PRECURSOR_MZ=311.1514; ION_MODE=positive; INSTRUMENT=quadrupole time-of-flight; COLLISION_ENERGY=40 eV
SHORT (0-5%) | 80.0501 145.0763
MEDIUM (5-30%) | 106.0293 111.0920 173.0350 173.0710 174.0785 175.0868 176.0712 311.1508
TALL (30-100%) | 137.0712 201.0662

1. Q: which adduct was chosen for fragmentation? [M+H]+
2. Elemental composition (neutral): C17H18N4O2
3. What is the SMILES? Cc1nn(C)c(C)c1C(=O)Nc1ccc2nc(C3CC3)oc2c1
